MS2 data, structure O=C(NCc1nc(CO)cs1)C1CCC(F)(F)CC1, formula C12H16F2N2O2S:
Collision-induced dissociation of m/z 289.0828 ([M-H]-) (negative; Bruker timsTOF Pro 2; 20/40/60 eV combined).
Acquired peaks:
Dominant [>30%]:
289.0836 [C12H15F2N2O2S-], 269.0771 [C12H14FN2O2S-], 114.0027
Intermediate [5-30%]:
249.0708 [C12H13N2O2S-], 169.0081 [C6H5N2O2S-], 95.9919 [C4H2NS-]
Minor [<5%]:
138.9983, 83.9918 [C3H2NS-]
Collision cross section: 166.1
